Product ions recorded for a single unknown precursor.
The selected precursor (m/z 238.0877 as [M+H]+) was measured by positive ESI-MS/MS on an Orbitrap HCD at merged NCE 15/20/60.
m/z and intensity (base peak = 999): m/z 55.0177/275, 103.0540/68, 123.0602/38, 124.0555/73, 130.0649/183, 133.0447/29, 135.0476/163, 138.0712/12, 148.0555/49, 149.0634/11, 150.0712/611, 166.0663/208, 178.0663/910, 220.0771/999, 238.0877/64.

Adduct [M+H]+ -> M = 238.0877 - 1.0073 = 237.0804 Da
Formula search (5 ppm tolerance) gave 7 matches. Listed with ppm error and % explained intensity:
C12H12FNO3 +1.3 ppm, 100%
C10H14F3NS +2.2 ppm, 3%
C9H13F2NO4 -3.5 ppm, 8%
C7H13ClFN5O +4.9 ppm, 45%
The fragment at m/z 150.0712 argues against C7H13ClFN5O, since only C12H12FNO3 gives a fit, namely C9H9FN+.
Given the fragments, C12H12FNO3 is the most plausible formula (+1.3 ppm; RDBE 7).
Sub-formulas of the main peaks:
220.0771 C12H11FNO2+, loss of water (H2O)
178.0663 C10H9FNO+, loss of acetic acid (C2H4O2)
166.0663 C9H9FNO+, loss of C3H4O2
150.0712 C9H9FN+, loss of C3H4O3
135.0476 C8H6FN+, loss of C4H7O3
130.0649 C9H8N+, loss of C3H5FO3
124.0555 C7H7FN+, loss of C5H6O3
103.0540 C8H7+, loss of C4H6FNO3
55.0177 C3H3O+, loss of C9H10FNO2
Substructures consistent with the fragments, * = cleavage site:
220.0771 *C(=O)CCN1C(=O)CCc2cc(F)ccc21
178.0663 *CN1C(=O)CCc2cc(F)ccc21
166.0663 *N1C(=O)CCc2cc(F)ccc21
Identified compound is 3-(6-fluoro-2-oxo-1,2,3,4-tetrahydroquinolin-1-yl)propanoic acid; C12H12FNO3; C(=O)(O)CCN1C(=O)CCc2cc(F)ccc21
